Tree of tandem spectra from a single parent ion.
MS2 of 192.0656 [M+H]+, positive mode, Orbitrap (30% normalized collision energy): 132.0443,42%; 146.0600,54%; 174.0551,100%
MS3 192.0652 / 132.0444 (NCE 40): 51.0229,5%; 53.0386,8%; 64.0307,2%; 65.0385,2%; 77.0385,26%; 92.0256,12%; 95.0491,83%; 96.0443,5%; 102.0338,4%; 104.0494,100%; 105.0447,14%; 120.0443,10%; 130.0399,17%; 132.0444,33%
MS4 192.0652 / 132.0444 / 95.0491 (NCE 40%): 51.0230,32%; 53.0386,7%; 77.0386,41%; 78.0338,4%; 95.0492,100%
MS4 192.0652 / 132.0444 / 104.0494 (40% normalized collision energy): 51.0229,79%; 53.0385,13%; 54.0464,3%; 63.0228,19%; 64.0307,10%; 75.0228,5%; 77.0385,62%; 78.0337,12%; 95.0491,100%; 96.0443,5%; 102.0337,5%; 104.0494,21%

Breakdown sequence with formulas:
C10H10NO3+, minus C2H4O2 gives C8H6NO+, minus CO gives C7H6N+
Formula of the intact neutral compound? C10H9NO3. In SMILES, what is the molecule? O=C(O)CCc1nc2ccccc2o1.
